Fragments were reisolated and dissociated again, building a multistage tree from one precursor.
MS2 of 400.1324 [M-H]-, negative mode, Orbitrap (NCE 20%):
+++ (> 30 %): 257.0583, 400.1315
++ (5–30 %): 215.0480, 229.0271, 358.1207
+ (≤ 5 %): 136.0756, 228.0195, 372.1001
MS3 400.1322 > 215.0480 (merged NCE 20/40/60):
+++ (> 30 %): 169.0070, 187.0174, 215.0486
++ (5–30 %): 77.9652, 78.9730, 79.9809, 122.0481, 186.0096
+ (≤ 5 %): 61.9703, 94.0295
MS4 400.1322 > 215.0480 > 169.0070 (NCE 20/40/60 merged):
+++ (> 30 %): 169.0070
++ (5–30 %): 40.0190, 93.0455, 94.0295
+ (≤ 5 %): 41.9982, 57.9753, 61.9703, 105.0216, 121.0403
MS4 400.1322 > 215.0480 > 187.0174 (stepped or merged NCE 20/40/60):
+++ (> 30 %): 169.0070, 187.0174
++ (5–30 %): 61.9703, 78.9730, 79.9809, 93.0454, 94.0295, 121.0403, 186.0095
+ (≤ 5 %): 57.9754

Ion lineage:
C20H22N3O4S- -(C12H11NO)-> C8H11N2O3S- -(C2H6O)-> C6H5N2O2S-
C20H22N3O4S- -(C12H11NO)-> C8H11N2O3S- -(C2H4)-> C6H7N2O3S-
{"formula": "C20H23N3O4S", "smiles": "CCOc1ccc(NC(C)=O)cc1S(=O)(=O)NCCc1c[nH]c2ccccc12"}
